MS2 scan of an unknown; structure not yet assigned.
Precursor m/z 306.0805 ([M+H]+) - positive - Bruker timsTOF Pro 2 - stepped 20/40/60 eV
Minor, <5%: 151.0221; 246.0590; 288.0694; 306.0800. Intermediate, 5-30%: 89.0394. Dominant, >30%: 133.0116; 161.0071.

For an [M+H]+ ion, the uncharged species has mass 306.0805 - 1.0073 = 305.0732 Da.
formula_candidates=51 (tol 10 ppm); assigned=C15H15NO4S; error=+3.4 ppm; rdbe=9
Identify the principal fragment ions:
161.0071 C9H5OS+, loss of C6H11NO3
133.0116 C8H5S+, loss of C7H11NO4
Rough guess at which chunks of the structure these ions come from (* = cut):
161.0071 *C(=O)c1ccc2sccc2c1
133.0116 *c1ccc2sccc2c1
The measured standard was 2-[4-(1-benzothiophene-5-carbonyl)morpholin-3-yl]acetic acid (C15H15NO4S), SMILES O=C(O)CC1COCCN1C(=O)c1ccc2sccc2c1.
